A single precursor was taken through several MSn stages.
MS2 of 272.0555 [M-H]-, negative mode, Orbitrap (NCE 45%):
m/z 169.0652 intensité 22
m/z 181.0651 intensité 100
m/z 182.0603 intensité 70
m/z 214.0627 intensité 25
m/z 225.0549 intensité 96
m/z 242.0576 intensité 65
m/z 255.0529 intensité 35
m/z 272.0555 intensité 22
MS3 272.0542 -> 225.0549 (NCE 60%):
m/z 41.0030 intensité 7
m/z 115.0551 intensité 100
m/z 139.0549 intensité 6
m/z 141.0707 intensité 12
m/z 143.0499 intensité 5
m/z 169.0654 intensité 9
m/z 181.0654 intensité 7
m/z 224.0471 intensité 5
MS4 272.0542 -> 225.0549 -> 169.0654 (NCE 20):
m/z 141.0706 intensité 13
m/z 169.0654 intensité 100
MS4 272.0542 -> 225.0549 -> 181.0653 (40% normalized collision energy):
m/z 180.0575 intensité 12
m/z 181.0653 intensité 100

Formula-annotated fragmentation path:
C14H10NO5- -(HNO2)-> C14H9O3- -(C2O2)-> C12H9O-
C14H10NO5- -(HNO2)-> C14H9O3- -(CO2)-> C13H9O-
FORMULA	C14H11NO5
CLASS	Benzenoids > Benzene and substituted derivatives > Benzophenones
NAME	Tolcapone
SMILES	Cc1ccc(C(=O)c2cc(O)c(O)c([N+](=O)[O-])c2)cc1
